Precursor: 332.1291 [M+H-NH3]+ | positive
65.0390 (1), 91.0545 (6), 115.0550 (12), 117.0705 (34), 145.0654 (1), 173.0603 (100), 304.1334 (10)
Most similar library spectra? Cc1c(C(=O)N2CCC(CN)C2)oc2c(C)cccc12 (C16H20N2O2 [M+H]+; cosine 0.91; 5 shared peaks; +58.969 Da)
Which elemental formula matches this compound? C21H20N2O3
Main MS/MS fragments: 304.1334 C20H18NO2+, 173.0603 C11H9O2+, 117.0705 C9H9+, 115.0550 C9H7+, 91.0545 C7H7+
Neutral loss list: CO (carbon monoxide) to 304.1334
Key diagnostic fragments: 91.0545 = benzyl/tropylium
Rings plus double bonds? 13
Annotated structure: Cc1cc2cc(C(=O)N3Cc4ccccc4CC3C(N)=O)oc2cc1C
Instrument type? Bruker timsTOF Pro 2
Energy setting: 20/40/60 eV combined
CCS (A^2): 186.5
